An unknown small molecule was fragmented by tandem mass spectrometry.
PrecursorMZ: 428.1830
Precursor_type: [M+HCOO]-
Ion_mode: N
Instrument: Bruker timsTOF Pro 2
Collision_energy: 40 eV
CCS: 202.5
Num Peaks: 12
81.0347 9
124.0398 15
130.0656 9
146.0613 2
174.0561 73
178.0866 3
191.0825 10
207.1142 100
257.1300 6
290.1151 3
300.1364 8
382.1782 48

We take [M+HCOO]-, so the intact neutral weighs 428.1830 - 44.9982 = 383.1848 Da.
Taking C21H25N3O4 from the 68 candidates at 10 ppm (+0.8 ppm error, RDBE 11).
Reading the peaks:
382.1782 C21H24N3O4-, loss of formic acid from the adduct (CH2O2)
300.1364 C16H18N3O3-, loss of C6H8O3
257.1300 C15H17N2O2-, loss of C7H9NO4
207.1142 C11H15N2O2-, loss of C11H11NO4
191.0825 C10H11N2O2-, loss of C12H15NO4
174.0561 C10H8NO2-, loss of C12H18N2O4
130.0656 C9H8N-, loss of C13H18N2O6
124.0398 C6H6NO2-, loss of C16H20N2O4
81.0347 C5H5O-, loss of C17H21N3O5
Which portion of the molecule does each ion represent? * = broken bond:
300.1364 *C(=O)NC1CCN(C(=O)CNC(=O)c2ccccc2C)CC1
257.1300 *C1CCN(C(=O)CNC(=O)c2ccccc2C)CC1
207.1142 *N1CCC(NC(=O)c2ccoc2C)CC1
174.0561 *C(=O)CNC(=O)c1ccccc1C
Our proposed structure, Cc1ccccc1C(=O)NCC(=O)N1CCC(NC(=O)c2ccoc2C)CC1, matches the formula C21H25N3O4.
